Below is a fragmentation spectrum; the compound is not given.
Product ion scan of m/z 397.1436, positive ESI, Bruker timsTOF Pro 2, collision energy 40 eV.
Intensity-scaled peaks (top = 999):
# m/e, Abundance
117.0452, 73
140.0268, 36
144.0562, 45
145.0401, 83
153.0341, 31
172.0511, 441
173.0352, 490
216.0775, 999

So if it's [M+H]+, the molecule itself is 397.1436 - 1.0073 = 396.1363 Da.
Mass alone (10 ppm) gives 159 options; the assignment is C21H21ClN4O2, error +2.6 ppm, RDBE 13.
Fragment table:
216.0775 C11H10N3O2+, loss of C10H12ClN
173.0352 C9H5N2O2+, loss of C12H17ClN2
172.0511 C9H6N3O+, loss of C12H16ClNO
145.0401 C8H5N2O+, loss of C13H17ClN2O
144.0562 C8H6N3+, loss of C13H16ClNO2
140.0268 C7H7ClN+, loss of C14H15N3O2
117.0452 C7H5N2+, loss of C14H17ClN2O2
For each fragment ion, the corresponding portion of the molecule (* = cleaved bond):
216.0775 *CCN(*)C(=O)c1coc(-c2cccnc2)n1
173.0352 *C(=O)c1coc(-c2cccnc2)n1
145.0401 *c1coc(-c2cccnc2)n1
Formula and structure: C21H21ClN4O2; CC1(C)CN(c2ccc(Cl)cc2)CCN1C(=O)c1coc(-c2cccnc2)n1
